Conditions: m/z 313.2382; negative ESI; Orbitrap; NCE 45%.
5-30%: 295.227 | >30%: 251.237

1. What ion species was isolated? [M-H]-
2. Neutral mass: 314.2457
3. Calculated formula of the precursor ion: C18H33O4-
4. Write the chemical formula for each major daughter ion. 295.227 C18H31O3-; 251.237 C17H31O-
5. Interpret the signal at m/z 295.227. C18H31O3-
6. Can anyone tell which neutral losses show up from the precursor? H2O (water) to 295.227
7. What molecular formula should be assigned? C18H34O4
8. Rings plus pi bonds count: 2
9. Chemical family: Fatty Acyls / Fatty acids and conjugates
10. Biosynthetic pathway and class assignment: Fatty acids > Fatty Acids and Conjugates > Dicarboxylic acids
11. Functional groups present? carboxylic acid; long alkyl chain
12. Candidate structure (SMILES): C(CCCCCCCCC(=O)O)CCCCCCCC(=O)O
13. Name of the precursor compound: Octadecanedioic acid
14. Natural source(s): Pinus radiata, Arabidopsis thaliana
